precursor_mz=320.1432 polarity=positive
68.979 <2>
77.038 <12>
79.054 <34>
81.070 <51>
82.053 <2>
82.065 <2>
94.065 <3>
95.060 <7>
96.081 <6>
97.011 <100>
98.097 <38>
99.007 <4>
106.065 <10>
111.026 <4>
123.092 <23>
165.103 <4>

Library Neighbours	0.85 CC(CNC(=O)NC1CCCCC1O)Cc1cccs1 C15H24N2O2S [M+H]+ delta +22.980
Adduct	[M+H]+
Formula	C16H21N3O2S
Precursor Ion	C16H22N3O2S+
Rdbe	8
Smiles	Cc1nc(C2(NC(=O)CCc3cccs3)CCCCC2)no1
Instrument	Bruker timsTOF Pro 2
Collision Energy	60 eV
Ccs	168.3
